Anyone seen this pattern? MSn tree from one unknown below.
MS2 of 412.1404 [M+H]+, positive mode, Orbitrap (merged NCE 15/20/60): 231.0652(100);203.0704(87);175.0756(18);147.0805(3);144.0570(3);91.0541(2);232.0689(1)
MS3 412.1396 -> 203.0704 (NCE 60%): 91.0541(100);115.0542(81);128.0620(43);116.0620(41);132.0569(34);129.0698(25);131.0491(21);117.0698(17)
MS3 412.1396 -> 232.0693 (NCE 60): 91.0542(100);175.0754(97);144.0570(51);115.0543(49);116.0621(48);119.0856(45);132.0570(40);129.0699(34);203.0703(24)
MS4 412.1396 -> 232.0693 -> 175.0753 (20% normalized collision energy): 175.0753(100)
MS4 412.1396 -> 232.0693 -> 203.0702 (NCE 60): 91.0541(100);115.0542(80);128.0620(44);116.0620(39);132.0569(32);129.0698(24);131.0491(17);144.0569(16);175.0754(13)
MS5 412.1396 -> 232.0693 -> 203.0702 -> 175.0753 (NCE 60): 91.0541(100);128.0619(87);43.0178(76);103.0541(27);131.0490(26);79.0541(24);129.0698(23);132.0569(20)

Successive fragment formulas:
C22H22NO7+ -(C10H11NO4)-> C12H11O3+
1. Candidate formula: C22H21NO7
2. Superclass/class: Amino acids, peptides, and analogues
3. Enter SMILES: c1cc(O)ccc1CC(NC(=O)Cc1c(C)c2c(O)cc(C)cc2oc1=O)C(=O)O
4. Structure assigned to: EiM07-29502
